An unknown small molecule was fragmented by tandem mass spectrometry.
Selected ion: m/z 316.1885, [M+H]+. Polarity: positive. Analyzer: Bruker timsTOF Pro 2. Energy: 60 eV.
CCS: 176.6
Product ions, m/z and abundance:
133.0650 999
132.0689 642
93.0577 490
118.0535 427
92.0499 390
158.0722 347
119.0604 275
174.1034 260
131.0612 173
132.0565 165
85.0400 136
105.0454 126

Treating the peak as [M+H]+ leaves a neutral of 316.1885 - 1.0073 = 315.1812 Da.
10 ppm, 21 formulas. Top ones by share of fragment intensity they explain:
C15H21N7O +1.5 ppm, 100%
C12H22FN7O2 -2.2 ppm, 79%
C13H26N5O2P -3.8 ppm, 79%
C10H21F4N7 +5.6 ppm, 61%
C12H25N7OS -9.2 ppm, 79%
Top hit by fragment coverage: C15H21N7O [+1.5 ppm, RDBE 9]
Diagnostic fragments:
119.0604 C7H7N2+, loss of C8H15N5O
105.0454 C6H5N2+, loss of C9H17N5O
93.0577 C6H7N+, loss of C9H15N6O
92.0499 C6H6N+, loss of C9H16N6O
85.0400 C3H5N2O+, loss of C12H17N5
Final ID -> CCC(Nc1nnnn1-c1ccccc1)C(=O)N1CCC(N)C1 | C15H21N7O
